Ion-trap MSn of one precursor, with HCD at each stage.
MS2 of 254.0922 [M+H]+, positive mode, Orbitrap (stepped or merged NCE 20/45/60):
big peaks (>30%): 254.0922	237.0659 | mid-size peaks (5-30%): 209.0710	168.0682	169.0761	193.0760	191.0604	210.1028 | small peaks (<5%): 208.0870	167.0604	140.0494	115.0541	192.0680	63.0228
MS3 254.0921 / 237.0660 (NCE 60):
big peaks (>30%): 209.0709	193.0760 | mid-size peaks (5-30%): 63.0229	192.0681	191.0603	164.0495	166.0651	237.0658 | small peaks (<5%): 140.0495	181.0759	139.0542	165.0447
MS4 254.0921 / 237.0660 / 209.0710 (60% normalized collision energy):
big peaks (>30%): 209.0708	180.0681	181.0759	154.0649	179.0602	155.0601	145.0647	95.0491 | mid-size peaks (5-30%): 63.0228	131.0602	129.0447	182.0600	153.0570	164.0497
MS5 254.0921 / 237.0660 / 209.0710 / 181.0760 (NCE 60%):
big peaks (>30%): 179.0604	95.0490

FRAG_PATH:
C14H12N3O2+, minus H3N gives C14H9N2O2+, minus CO gives C13H9N2O+, minus CO gives C12H9N2+
1. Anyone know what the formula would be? C14H11N3O2
2. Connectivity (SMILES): c1(C(=O)O)cnc2c(c1)c(C)nn2-c1ccccc1
